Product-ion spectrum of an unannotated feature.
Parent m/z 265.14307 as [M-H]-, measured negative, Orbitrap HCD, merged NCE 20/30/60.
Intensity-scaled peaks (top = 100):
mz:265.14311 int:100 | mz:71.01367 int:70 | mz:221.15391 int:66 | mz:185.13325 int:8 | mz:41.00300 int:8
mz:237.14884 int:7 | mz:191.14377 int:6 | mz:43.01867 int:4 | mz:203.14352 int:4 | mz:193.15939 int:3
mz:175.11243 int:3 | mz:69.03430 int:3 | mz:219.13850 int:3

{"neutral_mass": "266.1518", "precursor_ion": "C15H21O4-", "neutral_losses": "CO2 (carbon dioxide) to 221.15391", "formula": "C15H22O4", "class": "Organoheterocyclic compounds / Naphthofurans", "np_class": "Terpenoids > Sesquiterpenoids > Drimane sesquiterpenoids", "smiles": "CC1(C)CCCC2(C)C1CC=C1C(=O)OC(O)C12O", "name": "1,9b-dihydroxy-6,6,9a-trimethyl-1,5,5a,7,8,9-hexahydrobenzo[e][2]benzofuran-3-one"}
